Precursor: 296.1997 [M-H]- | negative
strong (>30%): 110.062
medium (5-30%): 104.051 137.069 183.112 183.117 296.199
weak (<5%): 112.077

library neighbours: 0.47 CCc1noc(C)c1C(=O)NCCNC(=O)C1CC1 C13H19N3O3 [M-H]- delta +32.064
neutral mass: 297.2052
formula: C15H27N3O3
groups: amide; tertiary amine; morpholine
smiles: C(=O)(NCCC(=O)NC(C)C)C1(N2CCOCC2)CCC1
instrument: Bruker timsTOF Pro 2
collision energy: 40 eV
ccs: 173.3
